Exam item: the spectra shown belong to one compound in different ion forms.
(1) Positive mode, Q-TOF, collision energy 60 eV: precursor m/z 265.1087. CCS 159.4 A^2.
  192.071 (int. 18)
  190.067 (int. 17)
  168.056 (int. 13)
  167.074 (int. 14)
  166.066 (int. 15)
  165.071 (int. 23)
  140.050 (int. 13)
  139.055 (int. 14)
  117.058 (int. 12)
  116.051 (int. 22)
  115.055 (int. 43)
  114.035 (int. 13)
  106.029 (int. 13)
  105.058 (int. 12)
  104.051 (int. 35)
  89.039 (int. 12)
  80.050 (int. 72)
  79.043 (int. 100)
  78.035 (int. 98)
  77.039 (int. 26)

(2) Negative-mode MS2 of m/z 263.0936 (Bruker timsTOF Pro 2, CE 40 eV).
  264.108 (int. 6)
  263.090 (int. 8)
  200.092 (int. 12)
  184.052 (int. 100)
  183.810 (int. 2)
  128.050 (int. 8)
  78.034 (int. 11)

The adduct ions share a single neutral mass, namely 264.1014 from 265.1087 as [M+H]+; 264.1009 from 263.0936 as [M-H]-.
- What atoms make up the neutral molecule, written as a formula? C15H12N4O
- What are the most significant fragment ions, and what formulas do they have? from the [M+H]+ precursor, 106.029 C6H4NO+, 80.050 C5H6N+, 79.043 C5H5N+, 78.035 C5H4N+, 77.039 C6H5+
- Assigned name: N-(3-phenyl-1H-pyrazol-4-yl)pyridine-3-carboxamide
- Output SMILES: O=C(Nc1c[nH]nc1-c1ccccc1)c1cccnc1
